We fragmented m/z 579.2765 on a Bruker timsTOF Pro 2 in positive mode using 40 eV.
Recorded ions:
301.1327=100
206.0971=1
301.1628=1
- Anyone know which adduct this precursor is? [2M+Na]+
- Neutral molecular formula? C15H19FN2O2
- Parent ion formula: C30H38F2N4NaO4+
- What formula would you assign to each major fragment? 301.1327 C15H19FN2NaO2+
- Any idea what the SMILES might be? CN(C)C(=O)C1CCCN1C(=O)Cc1ccccc1F
- Structure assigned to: 1-[2-(2-fluorophenyl)acetyl]-N,N-dimethylpyrrolidine-2-carboxamide
